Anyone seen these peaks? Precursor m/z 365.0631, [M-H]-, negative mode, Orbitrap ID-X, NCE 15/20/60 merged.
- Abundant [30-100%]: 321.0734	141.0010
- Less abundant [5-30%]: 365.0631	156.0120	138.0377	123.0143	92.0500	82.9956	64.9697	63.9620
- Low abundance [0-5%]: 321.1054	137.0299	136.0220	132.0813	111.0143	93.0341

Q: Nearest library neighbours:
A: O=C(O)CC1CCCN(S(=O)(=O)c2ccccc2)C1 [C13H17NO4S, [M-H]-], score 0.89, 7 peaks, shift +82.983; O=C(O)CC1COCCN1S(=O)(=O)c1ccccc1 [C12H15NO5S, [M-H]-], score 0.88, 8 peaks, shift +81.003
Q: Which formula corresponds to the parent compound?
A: C16H18N2O4S2
Q: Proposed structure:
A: O=C(O)c1sccc1CN1CCN(S(=O)(=O)c2ccccc2)CC1
